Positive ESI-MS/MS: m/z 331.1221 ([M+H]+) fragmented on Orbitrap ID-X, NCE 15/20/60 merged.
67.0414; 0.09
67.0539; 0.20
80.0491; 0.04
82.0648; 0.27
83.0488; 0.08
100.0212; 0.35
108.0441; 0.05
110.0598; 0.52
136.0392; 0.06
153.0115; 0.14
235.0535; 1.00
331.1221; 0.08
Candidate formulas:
C16H18N4O2S (-0.7 ppm), C18H19ClN2O2 (+4.0 ppm), C13H24F2O3S2 (+4.0 ppm), C13H19FN4O3S (-4.1 ppm); 31 CHNOPSFCl formulas within 5 ppm
Molecular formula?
C16H18N4O2S
The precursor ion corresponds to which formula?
C16H19N4O2S+
For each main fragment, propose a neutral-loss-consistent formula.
235.0535 C11H11N2O2S+, 110.0598 C6H8NO+, 100.0212 C4H6NS+, 82.0648 C5H8N+, 67.0539 C5H7+
Elucidated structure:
Cc1cc(C)n(C(CNC(=O)Nc2cccs2)c2ccco2)n1
